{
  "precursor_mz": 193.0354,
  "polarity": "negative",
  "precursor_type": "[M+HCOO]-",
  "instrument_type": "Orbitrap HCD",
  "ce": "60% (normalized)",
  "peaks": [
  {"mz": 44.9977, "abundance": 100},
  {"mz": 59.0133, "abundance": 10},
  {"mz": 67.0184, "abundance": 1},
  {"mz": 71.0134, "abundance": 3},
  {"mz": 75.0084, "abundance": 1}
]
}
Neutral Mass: 148.0372
Formula: C5H8O5
Precursor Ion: C6H9O7-
Diagnostic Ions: 59.0133 = acetate or sugar cross-ring ion
Rdbe: 2
Class: Carbohydrates and carbohydrate conjugates
Np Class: Carbohydrates > Saccharides
Smiles: O=C1OC(CO)C(O)C1O
Name: D-Ribono-1,4-lactone
Reported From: Austrocedrus chilensis
